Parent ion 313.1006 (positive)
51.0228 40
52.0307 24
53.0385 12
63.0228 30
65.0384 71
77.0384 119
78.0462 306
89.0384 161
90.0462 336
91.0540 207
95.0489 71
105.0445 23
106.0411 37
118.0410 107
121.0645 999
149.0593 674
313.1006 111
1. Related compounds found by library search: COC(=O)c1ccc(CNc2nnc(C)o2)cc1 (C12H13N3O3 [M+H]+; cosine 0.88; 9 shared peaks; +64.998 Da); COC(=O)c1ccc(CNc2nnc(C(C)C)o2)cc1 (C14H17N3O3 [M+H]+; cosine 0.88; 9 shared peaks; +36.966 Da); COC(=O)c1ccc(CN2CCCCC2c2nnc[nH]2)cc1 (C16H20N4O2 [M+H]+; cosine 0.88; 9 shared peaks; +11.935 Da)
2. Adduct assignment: [M+H]+
3. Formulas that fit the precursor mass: C11H15F3N2O5 (+0.1 ppm), C17H16N2O2S (+0.2 ppm), C9H18ClFN6OS (-0.7 ppm), C9H17F5N2O2S (+0.7 ppm), C8H16F4N2O6 (-3.6 ppm); 26 CHNOPSFCl formulas within 5 ppm
4. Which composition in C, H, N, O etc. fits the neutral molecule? C17H16N2O2S
5. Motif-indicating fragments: 91.0540 = benzyl/tropylium; 77.0384 = phenyl
6. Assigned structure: COC(=O)c1ccc(CSc2nc(C)cc(C)c2C#N)cc1
7. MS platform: Orbitrap ID-X, MSn scans merged into one pseudo-MS2
8. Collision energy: stepped or merged NCE 20/30/40/60
